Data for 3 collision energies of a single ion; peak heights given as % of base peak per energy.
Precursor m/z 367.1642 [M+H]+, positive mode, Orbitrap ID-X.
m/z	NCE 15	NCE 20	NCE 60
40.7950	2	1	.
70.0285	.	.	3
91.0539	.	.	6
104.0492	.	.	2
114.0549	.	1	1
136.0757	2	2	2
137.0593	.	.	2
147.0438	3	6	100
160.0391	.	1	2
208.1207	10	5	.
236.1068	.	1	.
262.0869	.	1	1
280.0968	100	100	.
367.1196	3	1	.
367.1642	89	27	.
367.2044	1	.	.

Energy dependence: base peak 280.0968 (C17H14NO3+) at low CE -> 147.0438 (C9H7O2+) at high CE.
Question: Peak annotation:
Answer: 280.0968 C17H14NO3+, 147.0438 C9H7O2+
Question: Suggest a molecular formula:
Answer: C21H22N2O4
Question: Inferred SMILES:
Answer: Cc1c(NC(=O)c2ccc3c(c2)CCO3)cccc1C(=O)N1CCOCC1
